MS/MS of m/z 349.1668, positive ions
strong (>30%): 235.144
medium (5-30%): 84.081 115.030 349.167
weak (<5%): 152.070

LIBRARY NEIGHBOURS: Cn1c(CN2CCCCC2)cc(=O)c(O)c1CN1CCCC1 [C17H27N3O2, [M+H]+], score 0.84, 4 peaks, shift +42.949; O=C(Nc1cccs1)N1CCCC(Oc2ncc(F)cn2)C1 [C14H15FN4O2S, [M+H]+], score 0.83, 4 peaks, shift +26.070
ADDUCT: [M+H]+
NEUTRAL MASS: 348.1598
FORMULA: C17H21FN4O3
SMILES: Cc1noc(C)c1CCC(=O)N1CCC(Oc2ncc(F)cn2)CC1
INSTRUMENT: Orbitrap ID-X
COLLISION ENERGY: NCE 20%
